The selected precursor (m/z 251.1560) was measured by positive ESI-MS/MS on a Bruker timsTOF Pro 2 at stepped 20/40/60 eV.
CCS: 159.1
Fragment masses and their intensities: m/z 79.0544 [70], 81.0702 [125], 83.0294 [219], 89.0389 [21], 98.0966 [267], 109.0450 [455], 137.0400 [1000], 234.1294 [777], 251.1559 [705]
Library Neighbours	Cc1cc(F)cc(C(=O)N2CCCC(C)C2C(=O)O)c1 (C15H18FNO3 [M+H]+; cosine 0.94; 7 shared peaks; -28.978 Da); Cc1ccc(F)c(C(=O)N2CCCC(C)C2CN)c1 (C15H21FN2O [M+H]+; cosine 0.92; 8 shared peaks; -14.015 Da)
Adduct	[M+H]+
Formula	C14H19FN2O
Precursor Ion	C14H20FN2O+
Fragments	234.1294 C14H17FNO+, 137.0400 C8H6FO+, 109.0450 C7H6F+, 98.0966 C6H12N+, 81.0702 C6H9+
Diagnostic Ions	109.0450 = fluorobenzyl
Groups	amide, secondary amine, benzene ring, piperidine, aryl fluoride
Smiles	Cc1ccc(C(=O)NCC2CCCCN2)c(F)c1
